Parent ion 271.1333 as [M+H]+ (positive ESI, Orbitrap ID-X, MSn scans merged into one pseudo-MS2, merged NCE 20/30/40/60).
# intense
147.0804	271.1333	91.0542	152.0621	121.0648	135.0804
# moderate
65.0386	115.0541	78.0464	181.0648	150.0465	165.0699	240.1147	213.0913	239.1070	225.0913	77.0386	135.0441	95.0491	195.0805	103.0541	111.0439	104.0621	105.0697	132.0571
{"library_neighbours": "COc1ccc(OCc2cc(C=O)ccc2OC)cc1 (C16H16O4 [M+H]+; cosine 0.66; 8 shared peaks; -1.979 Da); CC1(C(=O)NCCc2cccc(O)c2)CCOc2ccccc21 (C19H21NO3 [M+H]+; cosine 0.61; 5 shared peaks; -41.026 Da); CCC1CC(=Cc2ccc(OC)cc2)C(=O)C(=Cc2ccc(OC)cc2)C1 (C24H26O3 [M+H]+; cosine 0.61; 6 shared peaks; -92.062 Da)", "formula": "C17H18O3", "fragments": "147.0804 C10H11O+, 135.0804 C9H11O+, 121.0648 C8H9O+, 91.0542 C7H7+, 65.0386 C5H5+", "class": "Stilbenes", "np_class": "Shikimates and Phenylpropanoids; Stilbenoids", "smiles": "COc1ccc(C=Cc2cc(OC)cc(OC)c2)cc1", "reported_from": "Virola elongata, Streptomyces avermitilis"}
